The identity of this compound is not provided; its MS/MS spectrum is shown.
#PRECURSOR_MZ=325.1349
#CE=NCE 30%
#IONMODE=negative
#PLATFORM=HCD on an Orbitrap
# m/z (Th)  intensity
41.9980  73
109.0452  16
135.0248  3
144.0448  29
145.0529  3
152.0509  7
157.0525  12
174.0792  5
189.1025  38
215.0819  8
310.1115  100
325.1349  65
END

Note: [M-H]- assumed; M = 325.1349 + 1.0073 = 326.1422 Da.
Even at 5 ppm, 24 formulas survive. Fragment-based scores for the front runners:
C9H17F3N8O2 -1.5 ppm, 89%
C19H19FN2O2 -2.7 ppm, 100%
C10H21F2N6O2P -3.0 ppm, 89%
The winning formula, C19H19FN2O2, shows a -2.7 ppm deviation and RDBE 11.
Fragment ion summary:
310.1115 C18H15FN2O2-, loss of a methyl radical (CH3)
215.0819 C12H11N2O2-, loss of C7H7F
189.1025 C11H13N2O-, loss of C8H5FO
174.0792 C10H10N2O-, loss of C9H8FO
157.0525 C10H7NO-, loss of C9H11FNO
145.0529 C9H7NO-, loss of C10H11FNO
144.0448 C9H6NO-, loss of C10H12FNO
109.0452 C7H6F-, loss of C12H12N2O2
41.9980 CNO-, loss of C18H18FNO; cyanate
The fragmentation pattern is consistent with COc1ccc2[nH]cc(CCNC(=O)Cc3ccc(F)cc3)c2c1, formula C19H19FN2O2.
